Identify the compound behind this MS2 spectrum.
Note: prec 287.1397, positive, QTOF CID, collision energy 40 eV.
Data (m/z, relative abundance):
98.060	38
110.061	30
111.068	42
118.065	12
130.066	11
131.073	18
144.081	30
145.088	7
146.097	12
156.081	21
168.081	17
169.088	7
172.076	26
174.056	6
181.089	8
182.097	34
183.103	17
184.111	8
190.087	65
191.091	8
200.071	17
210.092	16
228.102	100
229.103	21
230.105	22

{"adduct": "[M+H]+", "fragments": "230.105 C13H14N2O2+; 190.087 C11H12NO2+; 172.076 C11H10NO+; 156.081 C11H10N+; 144.081 C10H10N+; 111.068 C6H9NO+; 110.061 C6H8NO+; 98.060 C5H8NO+", "formula": "C16H18N2O3", "rdbe": "9", "smiles": "Cc1nc(C)c(CN2CCCc3c(C(=O)O)cccc32)o1", "name": "1-[(2,4-dimethyl-1,3-oxazol-5-yl)methyl]-1,2,3,4-tetrahydroquinoline-5-carboxylic acid"}
